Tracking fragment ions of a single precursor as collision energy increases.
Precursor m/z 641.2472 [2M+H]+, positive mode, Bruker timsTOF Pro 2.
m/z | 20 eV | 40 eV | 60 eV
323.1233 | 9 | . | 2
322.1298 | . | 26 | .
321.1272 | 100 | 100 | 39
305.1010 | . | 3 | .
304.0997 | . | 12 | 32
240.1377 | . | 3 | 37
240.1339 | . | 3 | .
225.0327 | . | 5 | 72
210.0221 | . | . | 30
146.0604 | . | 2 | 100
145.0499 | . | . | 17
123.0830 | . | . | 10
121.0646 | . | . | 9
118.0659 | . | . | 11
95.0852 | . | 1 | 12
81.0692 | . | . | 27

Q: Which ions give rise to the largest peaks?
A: 225.0327 C9H9N2O3S+, 210.0221 C9H8NO3S+, 146.0604 C9H8NO+, 118.0659 C8H8N+, 95.0852 C7H11+, 81.0692 C6H9+
Q: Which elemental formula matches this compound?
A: C16H20N2O3S
Q: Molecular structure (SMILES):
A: O=C(CC1=CCCCC1)N1CCc2ccc(S(N)(=O)=O)cc21
Q: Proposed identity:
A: 1-[2-(cyclohex-1-en-1-yl)acetyl]-2,3-dihydro-1H-indole-6-sulfonamide
